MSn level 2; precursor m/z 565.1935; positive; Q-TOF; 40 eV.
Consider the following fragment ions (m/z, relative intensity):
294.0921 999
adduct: [2M+Na]+
neutral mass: 271.1020
formula: C13H15F2NO3
